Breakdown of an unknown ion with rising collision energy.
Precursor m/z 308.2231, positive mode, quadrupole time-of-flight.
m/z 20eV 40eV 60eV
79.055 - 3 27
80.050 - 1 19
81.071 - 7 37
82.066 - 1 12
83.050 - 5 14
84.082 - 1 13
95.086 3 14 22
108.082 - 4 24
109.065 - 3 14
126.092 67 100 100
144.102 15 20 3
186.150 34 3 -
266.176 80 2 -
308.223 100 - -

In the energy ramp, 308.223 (C18H30NO3+) starts as the base peak and 126.092 (C7H12NO+) ends as it.
- Precursor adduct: [M+H]+
- Product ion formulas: 266.176 C15H24NO3+; 186.150 C10H20NO2+; 144.102 C7H14NO2+; 126.092 C7H12NO+; 109.065 C7H9O+; 108.082 C7H10N+; 95.086 C7H11+; 84.082 C5H10N+
- Composition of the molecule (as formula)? C18H29NO3
- Assigned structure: CC(C)OC(=O)CC1CCCN(C(=O)CC2=CCCCC2)C1
- Compound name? propan-2-yl 2-{1-[2-(cyclohex-1-en-1-yl)acetyl]piperidin-3-yl}acetate
